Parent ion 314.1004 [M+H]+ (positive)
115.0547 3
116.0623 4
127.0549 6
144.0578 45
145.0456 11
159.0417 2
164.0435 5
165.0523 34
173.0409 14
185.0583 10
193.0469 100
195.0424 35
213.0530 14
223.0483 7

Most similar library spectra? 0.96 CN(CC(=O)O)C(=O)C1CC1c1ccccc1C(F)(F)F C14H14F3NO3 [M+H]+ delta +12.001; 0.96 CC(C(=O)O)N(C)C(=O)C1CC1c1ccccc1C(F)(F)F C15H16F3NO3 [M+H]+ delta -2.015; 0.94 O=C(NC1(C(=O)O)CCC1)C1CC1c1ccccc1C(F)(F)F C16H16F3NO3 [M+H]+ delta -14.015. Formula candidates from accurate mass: C15H14F3NO3 (+1.7 ppm), C13H16F5NS (+2.4 ppm), C13H11N7O3 (+2.5 ppm), C8H17F2N7S2 (-7.6 ppm), C15H20ClNO2S (+8.9 ppm); 53 CHNOPSFCl formulas within 10 ppm. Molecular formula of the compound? C15H14F3NO3. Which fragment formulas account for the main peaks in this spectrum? 213.0530 C11H8F3O+; 195.0424 C11H6F3+; 185.0583 C10H8F3+; 164.0435 C10H6F2+; 116.0623 C9H8+. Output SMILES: O=C(NC1(C(=O)O)CC1)C1CC1c1ccccc1C(F)(F)F. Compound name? 1-{2-[2-(trifluoromethyl)phenyl]cyclopropaneamido}cyclopropane-1-carboxylic acid. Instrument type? Bruker timsTOF Pro 2. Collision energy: 40 eV. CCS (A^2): 162.0.
